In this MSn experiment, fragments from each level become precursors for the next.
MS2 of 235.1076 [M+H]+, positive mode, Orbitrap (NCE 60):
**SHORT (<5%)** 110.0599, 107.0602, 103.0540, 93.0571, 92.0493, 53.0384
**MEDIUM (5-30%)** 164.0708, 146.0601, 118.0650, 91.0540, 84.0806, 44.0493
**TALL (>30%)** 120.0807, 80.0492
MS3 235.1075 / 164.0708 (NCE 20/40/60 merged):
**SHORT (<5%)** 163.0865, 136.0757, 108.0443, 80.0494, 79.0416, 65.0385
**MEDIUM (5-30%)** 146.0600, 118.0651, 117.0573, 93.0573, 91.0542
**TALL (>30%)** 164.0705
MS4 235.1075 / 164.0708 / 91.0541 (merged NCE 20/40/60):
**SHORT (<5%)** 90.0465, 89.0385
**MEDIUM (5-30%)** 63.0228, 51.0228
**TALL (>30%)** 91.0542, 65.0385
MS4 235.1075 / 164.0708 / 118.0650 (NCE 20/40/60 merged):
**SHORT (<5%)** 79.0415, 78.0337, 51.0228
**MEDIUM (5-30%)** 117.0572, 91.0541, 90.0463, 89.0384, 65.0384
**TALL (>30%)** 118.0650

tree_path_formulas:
C12H15N2O3+, minus C3H5NO gives C9H10NO2+, minus CH2O2 gives C8H8N+
1. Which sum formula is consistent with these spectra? C12H14N2O3
2. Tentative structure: CCN1C(=O)CC(C(=O)O)C1c1cccnc1
